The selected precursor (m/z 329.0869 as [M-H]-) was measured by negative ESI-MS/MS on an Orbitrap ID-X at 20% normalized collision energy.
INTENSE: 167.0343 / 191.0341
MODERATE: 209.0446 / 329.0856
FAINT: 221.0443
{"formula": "C14H18O9", "smiles": "CC(=O)c1c(O)cc(OC2OC(CO)C(O)C(O)C2O)cc1O", "name": "Phloracetophenone 4'-O-glucoside", "reported_from": "Rhododendron ferrugineum, Bursera simaruba"}
